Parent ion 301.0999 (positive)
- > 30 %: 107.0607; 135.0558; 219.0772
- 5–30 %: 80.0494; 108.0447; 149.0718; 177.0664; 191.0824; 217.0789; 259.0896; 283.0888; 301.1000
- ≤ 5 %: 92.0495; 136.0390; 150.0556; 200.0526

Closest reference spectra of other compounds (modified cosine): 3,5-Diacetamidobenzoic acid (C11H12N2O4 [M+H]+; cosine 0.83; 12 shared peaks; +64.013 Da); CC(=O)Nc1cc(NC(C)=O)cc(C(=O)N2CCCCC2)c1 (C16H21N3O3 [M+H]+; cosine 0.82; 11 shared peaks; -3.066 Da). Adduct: [M+H]+. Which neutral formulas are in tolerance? C14H18FO4P (-0.2 ppm), C13H14F2N2O4 (+1.5 ppm), C9H16N8S2 (-4.4 ppm), C21H13FO (-8.1 ppm); 48 CHNOPSFCl formulas within 10 ppm. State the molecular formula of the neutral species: C13H14F2N2O4. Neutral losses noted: H2O (water) to 283.0888, C2H2O (ketene) to 259.0896. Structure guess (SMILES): CC(=O)Nc1cc(NC(C)=O)cc(C(=O)OCC(F)F)c1. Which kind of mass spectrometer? Bruker timsTOF Pro 2. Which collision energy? stepped 20/40/60 eV. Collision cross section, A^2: 171.1.
